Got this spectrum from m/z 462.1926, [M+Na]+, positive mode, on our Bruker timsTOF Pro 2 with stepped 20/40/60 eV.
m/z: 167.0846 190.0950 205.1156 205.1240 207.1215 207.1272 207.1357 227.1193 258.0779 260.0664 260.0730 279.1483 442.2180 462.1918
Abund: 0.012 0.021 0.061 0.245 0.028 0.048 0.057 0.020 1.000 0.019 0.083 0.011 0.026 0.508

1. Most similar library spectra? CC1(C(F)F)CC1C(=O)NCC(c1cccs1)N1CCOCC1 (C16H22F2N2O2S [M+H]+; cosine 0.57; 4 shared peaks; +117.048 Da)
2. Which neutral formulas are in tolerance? C22H33NO6S (+1.2 ppm), C14H33Cl2F2N7O2 (-1.6 ppm), C20H27F6N3O (-5.6 ppm), C16H33ClF3N3O5 (-6.2 ppm); 124 CHNOPSFCl formulas within 10 ppm
3. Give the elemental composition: C22H33NO6S
4. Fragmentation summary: 258.0779 C9H17NNaO4S+
5. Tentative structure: CCN(C(=O)C(C)OC(=O)c1cc(C(C)C)cc(C(C)C)c1O)C1CCS(=O)(=O)C1
